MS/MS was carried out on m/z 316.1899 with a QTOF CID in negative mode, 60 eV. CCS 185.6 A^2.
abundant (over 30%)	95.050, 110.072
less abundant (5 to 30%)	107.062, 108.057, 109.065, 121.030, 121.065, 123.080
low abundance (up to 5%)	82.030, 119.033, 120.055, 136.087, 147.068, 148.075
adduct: [M-H]-
neutral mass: 317.1964
formula: C15H23N7O
fragments: 121.030 C5H3N3O-, 110.072 C5H8N3-, 108.057 C5H6N3-, 107.062 C6H7N2-, 82.030 C4H4NO-
smiles: Cc1cc(NC(=O)CN2CCn3c(nnc3C(C)C)C2)n(C)n1
name: N-(1,3-dimethyl-1H-pyrazol-5-yl)-2-[3-(propan-2-yl)-5H,6H,7H,8H-[1,2,4]triazolo[4,3-a]pyrazin-7-yl]acetamide
